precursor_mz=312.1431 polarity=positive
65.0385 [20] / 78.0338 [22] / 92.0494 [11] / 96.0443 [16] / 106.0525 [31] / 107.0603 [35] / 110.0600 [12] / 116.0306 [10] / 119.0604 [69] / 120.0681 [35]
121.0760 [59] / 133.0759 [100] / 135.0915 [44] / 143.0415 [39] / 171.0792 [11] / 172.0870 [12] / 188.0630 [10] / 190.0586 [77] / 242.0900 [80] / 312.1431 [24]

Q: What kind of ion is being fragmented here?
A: [M+H]+
Q: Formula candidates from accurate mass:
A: C14H16F3N5 (+0.1 ppm), C10H22ClN5O4 (-0.7 ppm), C13H23F2NO3S (-2.7 ppm), C13H20F3NO4 (+4.4 ppm); 12 CHNOPSFCl formulas within 5 ppm
Q: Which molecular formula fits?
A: C14H16F3N5
Q: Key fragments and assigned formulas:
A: 242.0900 C11H11F3N3+, 190.0586 C7H7F3N3+, 133.0759 C8H9N2+
Q: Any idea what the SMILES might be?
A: Cc1cc(C(F)(F)F)nc(N2CCC(c3ncc[nH]3)CC2)n1
Q: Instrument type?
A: Orbitrap ID-X, MSn scans merged into one pseudo-MS2
Q: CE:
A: stepped or merged NCE 20/40/45/60
